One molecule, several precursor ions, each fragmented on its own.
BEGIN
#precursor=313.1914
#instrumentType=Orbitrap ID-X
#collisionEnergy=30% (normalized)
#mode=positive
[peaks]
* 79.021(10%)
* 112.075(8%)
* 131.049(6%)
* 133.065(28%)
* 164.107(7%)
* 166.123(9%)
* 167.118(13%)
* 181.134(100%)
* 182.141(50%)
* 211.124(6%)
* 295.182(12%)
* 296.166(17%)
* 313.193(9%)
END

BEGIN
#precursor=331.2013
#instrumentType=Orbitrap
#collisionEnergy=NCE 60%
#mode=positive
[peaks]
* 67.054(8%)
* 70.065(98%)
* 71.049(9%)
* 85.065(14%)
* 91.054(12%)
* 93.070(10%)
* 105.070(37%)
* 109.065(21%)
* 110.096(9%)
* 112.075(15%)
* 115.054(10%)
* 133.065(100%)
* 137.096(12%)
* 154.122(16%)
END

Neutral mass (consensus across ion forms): 330.1947 from 313.1914 as [M+H-H2O]+; 330.1940 from 331.2013 as [M+H]+
- Which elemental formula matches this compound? C19H26N2O3
- Write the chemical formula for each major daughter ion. from the [M+H]+ precursor, 154.122 C9H16NO+; 133.065 C9H9O+; 109.065 C7H9O+; 105.070 C8H9+; 70.065 C4H8N+
- Candidate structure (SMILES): C(=O)(NC1c2ccccc2CC1O)C1(N)C2CCCOC2C1(C)C
